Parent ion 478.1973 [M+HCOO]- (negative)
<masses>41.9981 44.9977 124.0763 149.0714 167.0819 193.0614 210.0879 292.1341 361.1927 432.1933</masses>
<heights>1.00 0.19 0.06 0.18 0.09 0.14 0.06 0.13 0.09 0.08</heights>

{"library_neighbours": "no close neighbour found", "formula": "C25H27N3O4", "diagnostic_ions": "41.9981 = cyanate", "smiles": "c1(-c2ccc3c(c2)CC(C)O3)ccc(CNC(=O)C2CCC3(CC2)NC(=O)NC3=O)cc1", "instrument": "Orbitrap ID-X", "collision_energy": "NCE 60"}
